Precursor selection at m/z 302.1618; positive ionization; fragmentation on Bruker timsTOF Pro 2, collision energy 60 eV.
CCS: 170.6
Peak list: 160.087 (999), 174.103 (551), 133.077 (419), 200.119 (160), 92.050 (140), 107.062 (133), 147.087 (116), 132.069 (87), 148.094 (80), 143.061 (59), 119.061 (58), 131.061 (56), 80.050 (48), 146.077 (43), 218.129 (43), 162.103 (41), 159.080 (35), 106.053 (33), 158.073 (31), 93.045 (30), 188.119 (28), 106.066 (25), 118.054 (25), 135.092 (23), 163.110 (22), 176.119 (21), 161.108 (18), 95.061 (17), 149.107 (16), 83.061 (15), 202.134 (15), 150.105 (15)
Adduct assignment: [M+H]+. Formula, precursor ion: C15H20N5O2+. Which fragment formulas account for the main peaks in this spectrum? 200.119 C12H14N3+, 174.103 C10H12N3+, 160.087 C9H10N3+, 133.077 C8H9N2+, 107.062 C6H7N2+. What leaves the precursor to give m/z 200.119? C3H6N2O2. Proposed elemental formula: C15H19N5O2. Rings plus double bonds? 9. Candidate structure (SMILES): Cc1cc(N2CC(O)CC2c2nc(C)no2)nc(C2CC2)n1.
